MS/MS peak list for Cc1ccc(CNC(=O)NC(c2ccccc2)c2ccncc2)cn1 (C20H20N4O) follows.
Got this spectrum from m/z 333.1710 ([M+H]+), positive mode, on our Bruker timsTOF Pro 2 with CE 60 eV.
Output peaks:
77.0401;83
79.0552;105
80.0506;181
106.0663;261
107.0735;403
149.0717;498
156.0817;110
167.0732;541
168.0810;254
169.0895;999
182.0850;80
183.0928;134
CCS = 178.5
